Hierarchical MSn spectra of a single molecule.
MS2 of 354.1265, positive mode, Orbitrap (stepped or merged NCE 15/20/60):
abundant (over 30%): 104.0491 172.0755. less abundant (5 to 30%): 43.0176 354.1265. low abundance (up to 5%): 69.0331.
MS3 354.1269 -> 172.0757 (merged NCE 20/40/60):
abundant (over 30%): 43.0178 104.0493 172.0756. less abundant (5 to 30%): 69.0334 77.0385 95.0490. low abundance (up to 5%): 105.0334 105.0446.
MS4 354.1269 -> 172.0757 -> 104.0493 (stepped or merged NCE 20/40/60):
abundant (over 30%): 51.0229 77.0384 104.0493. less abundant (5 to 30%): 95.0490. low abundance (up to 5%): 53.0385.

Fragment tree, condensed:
C19H20N3O2S+ -(C8H10N2OS)-> C11H10NO+
{"adduct": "[M+H]+", "formula": "C19H19N3O2S", "smiles": "Cc1oc(-c2ccccc2)nc1CSc1nc(=O)c2c([nH]1)CCCC2"}
